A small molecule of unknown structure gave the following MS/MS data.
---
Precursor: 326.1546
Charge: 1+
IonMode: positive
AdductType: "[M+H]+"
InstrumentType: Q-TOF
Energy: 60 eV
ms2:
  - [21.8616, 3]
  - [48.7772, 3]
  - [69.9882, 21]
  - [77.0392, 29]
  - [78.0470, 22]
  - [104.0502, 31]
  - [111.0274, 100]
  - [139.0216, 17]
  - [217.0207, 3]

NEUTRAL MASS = 325.1460
FORMULA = C15H23N3O3S
RDBE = 6
GROUPS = amide; tertiary amine; morpholine; thiophene
SMILES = CCc1ccsc1C(=O)NCC(=O)NCCN1CCOCC1
NAME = 2-[(3-ethylthiophen-2-yl)formamido]-N-[2-(morpholin-4-yl)ethyl]acetamide
